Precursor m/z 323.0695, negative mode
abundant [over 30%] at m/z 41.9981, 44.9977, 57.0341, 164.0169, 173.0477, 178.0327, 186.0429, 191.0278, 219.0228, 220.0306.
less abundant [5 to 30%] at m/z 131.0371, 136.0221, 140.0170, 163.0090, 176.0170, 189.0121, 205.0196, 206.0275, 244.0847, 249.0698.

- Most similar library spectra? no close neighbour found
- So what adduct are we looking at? [M+HCOO]-
- Anyone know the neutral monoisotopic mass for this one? 278.0725
- Molecular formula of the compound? C13H14N2O3S
- Formula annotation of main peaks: 220.0306 C10H8N2O2S-, 191.0278 C9H7N2OS-, 41.9981 CNO-
- Peaks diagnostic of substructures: 41.9981 = cyanate
- Number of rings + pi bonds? 8
- Top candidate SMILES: CC1(O)CN(C(=O)c2ccc3c(c2)NC(=O)CS3)C1
- Instrument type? Orbitrap ID-X
- Collision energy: 60% (normalized)
